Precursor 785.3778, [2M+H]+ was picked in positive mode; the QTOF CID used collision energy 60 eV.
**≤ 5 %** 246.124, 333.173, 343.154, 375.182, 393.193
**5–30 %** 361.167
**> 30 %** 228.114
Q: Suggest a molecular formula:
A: C22H24N4O3
Q: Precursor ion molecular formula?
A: C44H49N8O6+
Q: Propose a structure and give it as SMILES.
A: COC(=O)Cc1ccccc1NC(=O)c1nc(C)n(-c2ccccc2C(C)C)n1
